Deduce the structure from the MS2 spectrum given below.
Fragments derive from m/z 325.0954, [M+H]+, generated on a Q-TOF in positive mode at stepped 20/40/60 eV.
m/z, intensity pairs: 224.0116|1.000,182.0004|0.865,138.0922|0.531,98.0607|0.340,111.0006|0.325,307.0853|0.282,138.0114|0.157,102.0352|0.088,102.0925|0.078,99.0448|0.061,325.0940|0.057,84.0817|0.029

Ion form [M+H]+; neutral M computed as 325.0954 - 1.0073 = 324.0881.
Mass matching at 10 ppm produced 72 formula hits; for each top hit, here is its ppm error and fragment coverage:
C15H17ClN2O4 +1.4 ppm, 100%
C14H17N2O5P +1.9 ppm, 100%
C11H15F3N4O2S +4.1 ppm, 100%
C15H17ClN2O4 or C14H17N2O5P? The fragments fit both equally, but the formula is C15H17ClN2O4 (+1.4 ppm, RDBE 8).
Annotated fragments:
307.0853 C15H16ClN2O3+, loss of water (H2O)
224.0116 C10H7ClNO3+, loss of C5H11NO
182.0004 C8H5ClNO2+, loss of C7H13NO2
138.0922 C8H12NO+, loss of C7H6ClNO3
98.0607 C5H8NO+, loss of C10H10ClNO3
The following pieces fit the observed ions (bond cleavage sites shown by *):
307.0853 *CCN(C(=O)CCn1c(=O)oc2cc(Cl)ccc21)C1CC1
224.0116 *C(=O)CCn1c(=O)oc2cc(Cl)ccc21
182.0004 *Cn1c(=O)oc2cc(Cl)ccc21
138.0922 *CCC(=O)N(CC*)C1CC1
The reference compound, c1(Cl)ccc2c(c1)oc(=O)n2CCC(=O)N(CCO)C1CC1, has the formula C15H17ClN2O4.
